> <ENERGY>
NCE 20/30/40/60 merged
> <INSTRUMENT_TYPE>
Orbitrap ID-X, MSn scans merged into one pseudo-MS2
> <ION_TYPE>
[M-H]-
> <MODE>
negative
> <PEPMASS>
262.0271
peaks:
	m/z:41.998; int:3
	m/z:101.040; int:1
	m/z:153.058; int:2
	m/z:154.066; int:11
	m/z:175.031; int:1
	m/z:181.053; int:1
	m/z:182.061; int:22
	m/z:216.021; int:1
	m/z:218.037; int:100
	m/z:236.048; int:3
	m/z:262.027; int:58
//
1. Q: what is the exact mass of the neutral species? 263.0349
2. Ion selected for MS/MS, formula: C13H9ClNO3-
3. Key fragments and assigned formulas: 218.037 C12H9ClNO-, 182.061 C12H8NO-, 154.066 C11H8N-
4. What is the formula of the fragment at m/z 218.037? C12H9ClNO-
5. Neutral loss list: CO2 (carbon dioxide) to 218.037
6. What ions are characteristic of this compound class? 41.998 = cyanate
7. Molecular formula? C13H10ClNO3
8. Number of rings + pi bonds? 9
9. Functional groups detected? carboxylic acid; benzene ring; pyridine; aryl chloride
10. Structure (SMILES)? C(=O)(O)c1ccc(=O)n(Cc2ccccc2Cl)c1
